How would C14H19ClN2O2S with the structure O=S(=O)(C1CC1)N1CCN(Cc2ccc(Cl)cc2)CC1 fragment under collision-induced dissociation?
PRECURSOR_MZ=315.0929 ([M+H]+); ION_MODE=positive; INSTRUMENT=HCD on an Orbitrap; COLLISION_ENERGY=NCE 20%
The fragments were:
315.0928(100)(C14H20ClN2O2S+) 125.0151(89)(C7H6Cl+) 189.0692(10)(C7H13N2O2S+) 84.0680(9)(C4H8N2+) 83.0602(7)(C4H7N2+)
